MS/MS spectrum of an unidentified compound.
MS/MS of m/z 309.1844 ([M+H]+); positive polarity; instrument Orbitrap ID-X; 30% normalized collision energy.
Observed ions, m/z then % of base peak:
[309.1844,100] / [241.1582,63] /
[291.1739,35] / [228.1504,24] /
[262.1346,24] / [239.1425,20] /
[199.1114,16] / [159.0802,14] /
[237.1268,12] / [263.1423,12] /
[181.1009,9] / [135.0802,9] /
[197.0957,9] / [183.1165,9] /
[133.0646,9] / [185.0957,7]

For [M+H]+ the neutral molecule weighs 309.1844 - 1.0073 = 308.1771.
How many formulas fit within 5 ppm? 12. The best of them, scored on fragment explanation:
C11H22F2N6O2 -0.3 ppm, 88%
C21H24O2 -1.6 ppm, 100%
C12H26FN4O2P -2.0 ppm, 88%
C21H24O2 (-1.6 ppm, RDBE 10) gives the best fit to the product ions.
Main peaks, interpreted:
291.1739 C21H23O+, loss of water (H2O)
262.1346 C19H18O+, loss of C2H7O
241.1582 C17H21O+, loss of C4H4O
239.1425 C17H19O+, loss of C4H6O
228.1504 C16H20O+, loss of C5H5O
Possible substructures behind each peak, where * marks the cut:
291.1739 *C1(C#C)CCC2C3CCC4=CC(=O)CCC4=C3C=CC21CC
262.1346 *C1(C#C)CCC2C3CCC4=CC(=O)CCC4=C3C=CC21*
241.1582 *CC1C2CCC3=CC(=O)CCC3=C2C=CC1(*)CC
239.1425 *CC1C2CCC3=CC(=O)CCC3=C2C=CC1(*)CC
Verdict: Gestrinone, formula C21H24O2, SMILES C#CC1(O)CCC2C3CCC4=CC(=O)CCC4=C3C=CC21CC.
What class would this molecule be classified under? Estrane steroids
